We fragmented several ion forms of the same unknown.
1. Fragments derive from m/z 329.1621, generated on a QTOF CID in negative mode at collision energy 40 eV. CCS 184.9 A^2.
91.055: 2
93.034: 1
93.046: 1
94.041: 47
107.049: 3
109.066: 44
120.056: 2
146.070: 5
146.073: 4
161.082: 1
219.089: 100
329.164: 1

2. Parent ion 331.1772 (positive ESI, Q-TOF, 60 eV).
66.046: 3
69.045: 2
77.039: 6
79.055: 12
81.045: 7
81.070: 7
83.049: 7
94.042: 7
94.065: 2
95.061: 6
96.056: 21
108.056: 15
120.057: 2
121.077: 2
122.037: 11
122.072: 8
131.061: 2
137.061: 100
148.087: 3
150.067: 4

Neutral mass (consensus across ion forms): 330.1694 from 329.1621 as [M-H]-, 330.1699 from 331.1772 as [M+H]+
MolecularFormula:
C17H22N4O3
Label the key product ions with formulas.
from the [M+H]+ precursor, 137.061 C8H9O2+; 122.072 C6H8N3+; 108.056 C5H6N3+; 96.056 C4H6N3+; 79.055 C6H7+
Compound:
5-ethyl-3-methyl-N-[(3S,4S)-3-[(pyrimidin-4-yl)amino]oxan-4-yl]furan-2-carboxamide
In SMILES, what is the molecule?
CCc1cc(C)c(C(=O)NC2CCOCC2Nc2ccncn2)o1
